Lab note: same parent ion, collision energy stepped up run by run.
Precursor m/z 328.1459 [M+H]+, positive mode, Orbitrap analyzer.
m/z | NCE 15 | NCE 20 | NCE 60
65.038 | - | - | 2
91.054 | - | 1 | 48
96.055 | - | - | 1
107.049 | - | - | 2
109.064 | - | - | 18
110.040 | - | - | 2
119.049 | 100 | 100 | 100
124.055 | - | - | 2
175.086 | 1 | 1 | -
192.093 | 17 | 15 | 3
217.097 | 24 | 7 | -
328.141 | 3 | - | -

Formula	C18H18FN3O2
Name	N-(4-fluorophenyl)-3-[(2-methylbenzoyl)hydrazono]butanamide
Smiles	CC(CC(=O)Nc1ccc(F)cc1)=NNC(=O)c1ccccc1C
